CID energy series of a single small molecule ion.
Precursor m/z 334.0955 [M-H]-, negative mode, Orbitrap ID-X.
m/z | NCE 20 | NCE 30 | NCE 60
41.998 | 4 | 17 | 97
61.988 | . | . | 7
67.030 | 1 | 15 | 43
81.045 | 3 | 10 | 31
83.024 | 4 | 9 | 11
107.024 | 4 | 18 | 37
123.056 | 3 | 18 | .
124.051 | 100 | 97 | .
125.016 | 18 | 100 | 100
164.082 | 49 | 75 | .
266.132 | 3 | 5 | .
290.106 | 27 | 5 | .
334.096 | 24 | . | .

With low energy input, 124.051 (C5H6N3O-) is the prominent product ion; with high energy input, 125.016 (C7H6Cl-) is.
{"fragments": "290.106 C15H17ClN3O-, 164.082 C8H10N3O-, 125.016 C7H6Cl-, 124.051 C5H6N3O-, 107.024 C5H3N2O-, 83.024 C3H3N2O-, 81.045 C4H5N2-, 67.030 C3H3N2-", "formula": "C16H18ClN3O3", "smiles": "CC(C)(Cc1ccccc1Cl)NC(=O)Cn1ccc(C(=O)O)n1"}
